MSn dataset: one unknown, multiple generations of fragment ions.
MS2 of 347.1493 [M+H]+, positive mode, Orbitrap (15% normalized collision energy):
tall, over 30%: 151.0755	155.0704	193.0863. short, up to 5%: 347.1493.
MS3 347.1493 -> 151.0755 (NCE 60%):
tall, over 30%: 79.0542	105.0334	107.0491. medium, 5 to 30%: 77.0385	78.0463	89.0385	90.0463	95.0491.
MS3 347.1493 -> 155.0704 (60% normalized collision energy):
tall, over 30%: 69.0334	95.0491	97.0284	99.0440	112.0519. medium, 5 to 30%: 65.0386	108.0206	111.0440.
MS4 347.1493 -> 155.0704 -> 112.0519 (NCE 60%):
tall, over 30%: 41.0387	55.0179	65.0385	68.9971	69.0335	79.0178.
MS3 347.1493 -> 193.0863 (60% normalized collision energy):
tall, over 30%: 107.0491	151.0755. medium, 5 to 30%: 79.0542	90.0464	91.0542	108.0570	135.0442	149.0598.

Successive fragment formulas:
C19H23O6+ -(C10H12O4)-> C9H11O2+
C19H23O6+ -(C11H12O3)-> C8H11O3+ -(C2H3O)-> C6H8O2+
C19H23O6+ -(C8H10O3)-> C11H13O3+
{"formula": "C19H22O6", "name": "3-(3,4-dimethoxyphenyl)-1-(2-hydroxy-4,6-dimethoxyphenyl)propan-1-one", "smiles": "COc1cc(O)c(C(=O)CCc2ccc(OC)c(OC)c2)c(OC)c1"}
